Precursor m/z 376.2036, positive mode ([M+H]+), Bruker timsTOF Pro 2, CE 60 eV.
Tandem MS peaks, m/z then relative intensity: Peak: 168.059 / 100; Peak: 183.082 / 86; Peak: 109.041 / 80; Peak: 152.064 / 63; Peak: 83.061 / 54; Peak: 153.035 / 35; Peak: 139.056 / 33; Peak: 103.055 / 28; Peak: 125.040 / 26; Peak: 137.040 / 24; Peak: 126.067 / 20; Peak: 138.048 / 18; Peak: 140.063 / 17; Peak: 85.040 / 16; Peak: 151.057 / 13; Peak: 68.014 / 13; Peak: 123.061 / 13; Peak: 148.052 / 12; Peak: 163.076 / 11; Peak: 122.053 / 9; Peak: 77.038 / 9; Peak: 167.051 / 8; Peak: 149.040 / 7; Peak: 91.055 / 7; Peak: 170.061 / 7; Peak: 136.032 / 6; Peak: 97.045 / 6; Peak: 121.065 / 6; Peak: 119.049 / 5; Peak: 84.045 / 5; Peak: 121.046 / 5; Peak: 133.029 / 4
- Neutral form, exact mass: 375.1958
- Ion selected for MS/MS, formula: C20H27FN3O3+
- Main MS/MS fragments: 183.082 C10H12FO2+, 153.035 C8H6FO2+, 83.061 C4H7N2+
- What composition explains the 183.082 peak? C10H12FO2+
- Anyone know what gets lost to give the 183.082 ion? C10H15N3O
- What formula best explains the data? C20H26FN3O3
- In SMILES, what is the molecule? COc1cc(F)c(C(C)NC(=O)c2cnn(C3CCCC3)c2C)cc1OC
